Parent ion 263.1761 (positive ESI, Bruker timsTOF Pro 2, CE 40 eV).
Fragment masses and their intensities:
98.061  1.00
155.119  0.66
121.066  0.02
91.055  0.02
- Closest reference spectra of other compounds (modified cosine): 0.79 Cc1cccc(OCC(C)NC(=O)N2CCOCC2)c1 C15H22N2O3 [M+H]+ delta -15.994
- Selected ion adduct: [M+H]+
- Deduce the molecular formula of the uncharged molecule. C15H22N2O2
- What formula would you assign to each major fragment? 155.119 C8H15N2O+, 98.061 C5H8NO+
- Count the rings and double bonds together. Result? 6
- Structure, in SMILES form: C1CCCN1C(=O)NC(C)COc1cccc(C)c1
- Compound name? N-[1-(3-methylphenoxy)propan-2-yl]pyrrolidine-1-carboxamide
